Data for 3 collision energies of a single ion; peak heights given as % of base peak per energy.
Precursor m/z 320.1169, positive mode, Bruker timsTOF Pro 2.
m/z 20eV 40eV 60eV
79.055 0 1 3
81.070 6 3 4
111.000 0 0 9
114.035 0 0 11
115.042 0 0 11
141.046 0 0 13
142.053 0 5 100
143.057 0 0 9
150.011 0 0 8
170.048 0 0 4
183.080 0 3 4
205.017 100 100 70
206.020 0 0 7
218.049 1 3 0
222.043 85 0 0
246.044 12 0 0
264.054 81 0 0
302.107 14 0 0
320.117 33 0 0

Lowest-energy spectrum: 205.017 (C10H6ClN2O+) on top. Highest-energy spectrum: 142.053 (C9H6N2+) on top.
1. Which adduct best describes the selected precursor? [M+H]+
2. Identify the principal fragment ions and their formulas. 302.107 C16H17ClN3O+, 264.054 C12H11ClN3O2+, 246.044 C12H9ClN3O+, 222.043 C10H9ClN3O+, 205.017 C10H6ClN2O+, 142.053 C9H6N2+
3. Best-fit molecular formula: C16H18ClN3O2
4. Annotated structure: CC1(C)CC(NC(=O)c2ccn(-c3ccc(Cl)cc3)n2)CO1
